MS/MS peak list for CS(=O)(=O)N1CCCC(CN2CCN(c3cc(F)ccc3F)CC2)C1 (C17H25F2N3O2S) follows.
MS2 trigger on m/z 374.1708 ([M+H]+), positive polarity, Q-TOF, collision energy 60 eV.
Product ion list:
idx | Mass | relative abundance %
1 | 211.105 | 27
2 | 196.081 | 45
3 | 183.072 | 5
4 | 181.058 | 6
5 | 176.075 | 12
6 | 168.063 | 48
7 | 156.063 | 100
8 | 154.048 | 7
9 | 142.046 | 5
10 | 140.031 | 58
11 | 136.056 | 5
12 | 135.048 | 4
13 | 127.036 | 7
14 | 122.028 | 88
15 | 109.046 | 17
16 | 108.012 | 4
17 | 98.097 | 45
18 | 97.090 | 10
19 | 96.081 | 29
20 | 82.066 | 27
Ion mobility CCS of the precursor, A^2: 184.2
